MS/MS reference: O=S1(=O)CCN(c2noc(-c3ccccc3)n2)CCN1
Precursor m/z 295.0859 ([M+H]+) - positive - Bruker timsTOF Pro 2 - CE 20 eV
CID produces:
295.088:100 188.084:69 252.082:40 218.119:12 138.060:5 263.055:3
